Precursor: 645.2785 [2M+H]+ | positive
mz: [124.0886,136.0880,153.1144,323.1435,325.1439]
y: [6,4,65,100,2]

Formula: C16H20ClFN4
Fragments: 323.1435 C16H21ClFN4+, 153.1144 C7H13N4+, 124.0886 C6H10N3+
Rdbe: 8
Smiles: CC(C)(NCc1nnc2n1CCCC2)c1cccc(Cl)c1F
Instrument: Bruker timsTOF Pro 2
Collision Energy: 40 eV
Ccs: 240.7
